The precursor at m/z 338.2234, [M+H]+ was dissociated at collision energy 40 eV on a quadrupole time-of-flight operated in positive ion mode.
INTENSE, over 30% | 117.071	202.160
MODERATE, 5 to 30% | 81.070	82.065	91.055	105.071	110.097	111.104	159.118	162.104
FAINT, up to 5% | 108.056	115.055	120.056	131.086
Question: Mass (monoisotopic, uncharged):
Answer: 337.2154
Question: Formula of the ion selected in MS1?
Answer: C21H28N3O+
Question: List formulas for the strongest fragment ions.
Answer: 202.160 C14H20N+, 162.104 C9H12N3+, 159.118 C12H15+, 117.071 C9H9+, 91.055 C7H7+
Question: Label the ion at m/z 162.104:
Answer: C9H12N3+
Question: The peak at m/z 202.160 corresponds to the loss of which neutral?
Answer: C7H8N2O
Question: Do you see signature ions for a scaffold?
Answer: 91.055 = benzyl/tropylium
Question: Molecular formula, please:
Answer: C21H27N3O
Question: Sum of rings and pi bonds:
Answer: 10
Question: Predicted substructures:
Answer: amide; tertiary amine; benzene ring; pyridine; piperidine
Question: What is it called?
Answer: 2-(3-ethyl-4-phenylpiperidin-1-yl)-N-[(pyridin-3-yl)methyl]acetamide
Question: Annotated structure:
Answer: CCC1CN(CC(=O)NCc2cccnc2)CCC1c1ccccc1
